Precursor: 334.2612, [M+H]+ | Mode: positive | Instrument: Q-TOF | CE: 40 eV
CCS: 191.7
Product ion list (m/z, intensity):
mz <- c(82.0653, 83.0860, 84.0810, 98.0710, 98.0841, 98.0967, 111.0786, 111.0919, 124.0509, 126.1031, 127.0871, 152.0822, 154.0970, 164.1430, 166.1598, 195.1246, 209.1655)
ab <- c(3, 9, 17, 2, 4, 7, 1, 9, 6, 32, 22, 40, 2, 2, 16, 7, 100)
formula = C18H31N5O
smiles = CCc1cc(NC(=O)NC2CCN(CC3CCCC3)CC2)n(C)n1
